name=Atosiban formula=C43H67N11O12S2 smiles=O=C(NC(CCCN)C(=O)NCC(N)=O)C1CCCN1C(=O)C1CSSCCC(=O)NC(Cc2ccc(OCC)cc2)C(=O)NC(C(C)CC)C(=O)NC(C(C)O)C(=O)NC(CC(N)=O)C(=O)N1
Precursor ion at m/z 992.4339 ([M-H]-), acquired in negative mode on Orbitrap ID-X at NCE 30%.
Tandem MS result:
187.1198	202	C7H15N4O2-
284.1715	233
353.1941	315
385.1646	181
431.2291	999
